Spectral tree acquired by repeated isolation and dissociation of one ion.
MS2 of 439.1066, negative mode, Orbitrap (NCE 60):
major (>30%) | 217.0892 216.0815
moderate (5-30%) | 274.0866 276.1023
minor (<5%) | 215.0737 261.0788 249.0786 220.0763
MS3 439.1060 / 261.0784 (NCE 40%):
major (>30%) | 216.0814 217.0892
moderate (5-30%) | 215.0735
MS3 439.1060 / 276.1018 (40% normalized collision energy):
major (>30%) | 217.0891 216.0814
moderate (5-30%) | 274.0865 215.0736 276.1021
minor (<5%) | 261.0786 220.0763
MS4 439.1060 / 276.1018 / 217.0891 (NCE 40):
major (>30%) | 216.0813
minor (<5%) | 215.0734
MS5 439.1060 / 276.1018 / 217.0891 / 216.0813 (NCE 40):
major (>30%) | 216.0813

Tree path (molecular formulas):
C23H20ClN2O5-, minus C9H7ClN2 gives C14H13O5-
- which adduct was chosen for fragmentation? [M-H]-
- What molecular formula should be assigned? C23H21ClN2O5
- SMILES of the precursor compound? COC(=O)c1ccc(C2c3[nH]c4ccccc4c3CC(C(=O)OC)N2C(=O)CCl)cc1
- Identify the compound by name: RSL3
